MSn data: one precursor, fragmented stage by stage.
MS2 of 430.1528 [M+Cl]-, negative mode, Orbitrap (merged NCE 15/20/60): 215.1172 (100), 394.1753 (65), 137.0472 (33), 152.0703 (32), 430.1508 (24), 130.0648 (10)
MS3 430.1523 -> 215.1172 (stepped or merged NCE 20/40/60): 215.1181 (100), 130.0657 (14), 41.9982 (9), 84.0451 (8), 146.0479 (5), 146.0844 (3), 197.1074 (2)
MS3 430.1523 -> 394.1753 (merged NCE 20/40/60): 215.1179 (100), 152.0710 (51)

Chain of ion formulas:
C22H25ClN3O4- -(ClH)-> C22H24N3O4-
Molecular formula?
C22H25N3O4
Elucidated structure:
c1(NC(=O)Nc2cc(OC)cc(OC)c2)ccc2c(c1)CCCN2C(=O)C1CC1
